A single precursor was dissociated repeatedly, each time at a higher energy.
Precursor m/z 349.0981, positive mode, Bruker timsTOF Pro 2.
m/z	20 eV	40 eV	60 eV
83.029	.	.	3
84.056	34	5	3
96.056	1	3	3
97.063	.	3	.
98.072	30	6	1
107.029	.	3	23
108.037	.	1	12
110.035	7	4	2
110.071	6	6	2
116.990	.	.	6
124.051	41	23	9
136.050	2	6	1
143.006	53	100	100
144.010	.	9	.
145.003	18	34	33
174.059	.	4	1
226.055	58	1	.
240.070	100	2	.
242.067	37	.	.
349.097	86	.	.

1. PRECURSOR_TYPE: [M+H]+
2. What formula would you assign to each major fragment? 226.055 C10H10ClFN3+; 143.006 C7H5ClF+; 124.051 C5H6N3O+; 108.037 C7H5F+; 107.029 C7H4F+; 98.072 C4H8N3+; 84.056 C3H6N3+
3. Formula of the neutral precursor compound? C15H14ClFN6O
4. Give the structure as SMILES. Cn1cc(NC(=O)Nc2ccnn2Cc2ccc(Cl)c(F)c2)cn1
